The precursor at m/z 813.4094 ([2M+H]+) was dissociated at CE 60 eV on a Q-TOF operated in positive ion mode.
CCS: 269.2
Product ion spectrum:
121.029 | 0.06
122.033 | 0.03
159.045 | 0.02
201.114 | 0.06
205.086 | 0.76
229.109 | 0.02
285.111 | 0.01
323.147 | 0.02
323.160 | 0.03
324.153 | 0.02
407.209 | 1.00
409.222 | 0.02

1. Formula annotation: C23H26N4O3
2. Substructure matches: amide, benzene ring, pyridine, piperidine
3. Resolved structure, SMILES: O=C(c1cccc(OCC2CCCO2)c1)N1CCC(c2nnc3ccccn23)CC1
